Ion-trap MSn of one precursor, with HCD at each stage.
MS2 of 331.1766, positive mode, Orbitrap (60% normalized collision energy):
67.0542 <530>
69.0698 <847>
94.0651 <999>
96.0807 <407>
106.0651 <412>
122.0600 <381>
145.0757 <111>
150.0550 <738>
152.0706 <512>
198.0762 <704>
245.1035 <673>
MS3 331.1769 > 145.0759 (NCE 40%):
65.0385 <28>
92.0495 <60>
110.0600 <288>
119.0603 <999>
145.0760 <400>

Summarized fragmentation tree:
C17H23N4O3+ -(C8H14N2O3)-> C9H9N2+
1. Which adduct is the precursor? [M+H]+
2. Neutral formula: C17H22N4O3
3. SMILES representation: c1cnn(C(C)C2CC2)c1NC(=O)c1coc(C2CCOCC2)n1
